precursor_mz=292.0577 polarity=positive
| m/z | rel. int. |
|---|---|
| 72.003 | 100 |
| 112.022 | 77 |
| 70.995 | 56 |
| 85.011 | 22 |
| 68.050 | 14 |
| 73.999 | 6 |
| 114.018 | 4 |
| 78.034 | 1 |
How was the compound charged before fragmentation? [M+H]+
Which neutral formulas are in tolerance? C13H13N3OS2 (+1.4 ppm), C10H14FN3O2S2 (-2.5 ppm), C18H7F2NO (+2.9 ppm); 54 CHNOPSFCl formulas within 10 ppm
What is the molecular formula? C13H13N3OS2
Ion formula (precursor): C13H14N3OS2+
Interpret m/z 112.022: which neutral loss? C8H8N2OS
How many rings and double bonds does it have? 9
Molecular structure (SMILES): CCc1cc2c(=O)n(Cc3nc(C)cs3)cnc2s1
Compound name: 6-ethyl-3-[(4-methyl-1,3-thiazol-2-yl)methyl]-3H,4H-thieno[2,3-d]pyrimidin-4-one
Instrument: Bruker timsTOF Pro 2
Energy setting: 60 eV
Collision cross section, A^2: 166.0
